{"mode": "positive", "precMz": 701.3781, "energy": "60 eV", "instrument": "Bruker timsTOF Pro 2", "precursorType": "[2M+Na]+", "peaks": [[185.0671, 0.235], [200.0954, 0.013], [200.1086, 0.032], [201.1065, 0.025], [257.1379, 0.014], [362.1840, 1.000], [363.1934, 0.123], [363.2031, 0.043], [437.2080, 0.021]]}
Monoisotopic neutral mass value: 339.1947. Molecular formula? C20H25N3O2. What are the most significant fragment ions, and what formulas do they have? 362.1840 C20H25N3NaO2+; 200.1086 C13H14NO+. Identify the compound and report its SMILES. Cc1ccc(CNC(=O)N2Cc3ccccc3OC(C)(C)C2)nc1C.
